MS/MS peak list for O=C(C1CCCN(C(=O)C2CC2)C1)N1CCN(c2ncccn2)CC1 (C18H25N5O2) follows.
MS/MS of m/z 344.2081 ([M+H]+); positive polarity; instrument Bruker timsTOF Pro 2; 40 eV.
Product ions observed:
mzs: [69.0338, 84.0811, 110.0607, 112.0765, 122.0723, 148.0881, 152.1077, 163.0992, 165.1141, 177.1143, 180.1022, 247.1562, 276.1821]
intensities: [10, 100, 7, 79, 21, 3, 44, 2, 44, 6, 12, 5, 27]
CCS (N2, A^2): 183.9
